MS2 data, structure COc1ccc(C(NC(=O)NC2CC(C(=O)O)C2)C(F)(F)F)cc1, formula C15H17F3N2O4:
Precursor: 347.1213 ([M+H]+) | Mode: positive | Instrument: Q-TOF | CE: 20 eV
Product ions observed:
#1 98.022: 180
#2 98.061: 528
#3 109.065: 76
#4 116.071: 169
#5 189.053: 1000
#6 239.064: 120
#7 329.112: 51
#8 347.122: 127
